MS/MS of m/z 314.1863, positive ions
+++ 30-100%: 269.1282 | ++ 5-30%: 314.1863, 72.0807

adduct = [M+H]+
formula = C18H23N3O2
fragments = 269.1282 C16H17N2O2+; 72.0807 C4H10N+
groups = amide, tertiary amine, benzene ring, pyridine
smiles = Cc1cccc(CNC(=O)c2ccc(=O)n(CCN(C)C)c2)c1
name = 1-[2-(DIMETHYLAMINO)ETHYL]-N-[(3-METHYLPHENYL)METHYL]-6-OXO-1,6-DIHYDROPYRIDINE-3-CARBOXAMIDE
instrument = Orbitrap ID-X
collision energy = NCE 20%
